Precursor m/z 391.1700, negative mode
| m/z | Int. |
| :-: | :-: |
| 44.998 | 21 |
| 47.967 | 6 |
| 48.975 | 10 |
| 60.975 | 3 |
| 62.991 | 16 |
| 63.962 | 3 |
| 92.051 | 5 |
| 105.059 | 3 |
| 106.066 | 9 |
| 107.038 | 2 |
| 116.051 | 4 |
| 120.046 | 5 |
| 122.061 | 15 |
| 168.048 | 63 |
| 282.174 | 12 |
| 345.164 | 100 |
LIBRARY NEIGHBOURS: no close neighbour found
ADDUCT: [M+HCOO]-
FORMULA: C19H26N2O2S
FRAGMENTS: 345.164 C19H25N2O2S-; 168.048 C8H10NOS-; 62.991 CH3OS-
NEUTRAL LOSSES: CH2O2 (formic acid from the adduct) to 345.164
SMILES: C[S+]([O-])Cc1ccccc1NC(=O)NC1CC2CC1C1CCCC21
INSTRUMENT: Orbitrap ID-X, MSn scans merged into one pseudo-MS2
COLLISION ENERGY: merged NCE 15/20/40/60
